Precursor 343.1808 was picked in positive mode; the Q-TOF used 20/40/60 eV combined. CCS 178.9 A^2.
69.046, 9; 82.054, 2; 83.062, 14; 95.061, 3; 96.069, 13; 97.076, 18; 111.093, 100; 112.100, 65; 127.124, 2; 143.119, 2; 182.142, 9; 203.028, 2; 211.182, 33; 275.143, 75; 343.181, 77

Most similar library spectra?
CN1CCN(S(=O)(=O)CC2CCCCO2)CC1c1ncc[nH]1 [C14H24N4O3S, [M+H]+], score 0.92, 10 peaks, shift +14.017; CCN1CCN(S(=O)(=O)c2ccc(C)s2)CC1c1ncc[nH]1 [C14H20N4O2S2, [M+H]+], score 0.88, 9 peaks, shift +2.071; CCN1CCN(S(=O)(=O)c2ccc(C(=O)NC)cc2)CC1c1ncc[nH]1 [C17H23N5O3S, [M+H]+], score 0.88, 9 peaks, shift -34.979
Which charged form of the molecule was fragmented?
[M+H]+
Neutral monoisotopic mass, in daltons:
342.1726
Anyone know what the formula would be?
C15H26N4O3S
Main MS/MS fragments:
275.143 C12H23N2O3S+; 112.100 C6H12N2+; 111.093 C6H11N2+; 97.076 C5H9N2+; 83.062 C4H7N2+
Give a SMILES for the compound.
C1CCOC1CCS(=O)(=O)N1CCN(CC)C(c2ncc[nH]2)C1
